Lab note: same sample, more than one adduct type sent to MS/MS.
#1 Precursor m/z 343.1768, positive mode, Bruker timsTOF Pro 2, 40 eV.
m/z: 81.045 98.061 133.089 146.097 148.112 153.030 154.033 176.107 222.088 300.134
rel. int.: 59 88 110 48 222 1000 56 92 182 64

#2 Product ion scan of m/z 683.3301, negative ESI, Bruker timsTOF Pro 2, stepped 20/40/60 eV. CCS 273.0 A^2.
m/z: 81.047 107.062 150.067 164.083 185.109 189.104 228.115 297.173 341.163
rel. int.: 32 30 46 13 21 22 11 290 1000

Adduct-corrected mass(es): 342.1695 from 343.1768 as [M+H]+, 342.1687 from 683.3301 as [2M-H]-.
Q: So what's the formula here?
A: C18H22N4O3
Q: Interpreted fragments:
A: from the [2M-H]- precursor, 341.163 C18H21N4O3-, 297.173 C17H21N4O-, 150.067 C7H8N3O-, 81.047 C4H5N2-
Q: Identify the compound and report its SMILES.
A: Cc1ccc(N2CCN(C(=O)c3cc(C(=O)O)nn3C)CC2)c(C)c1
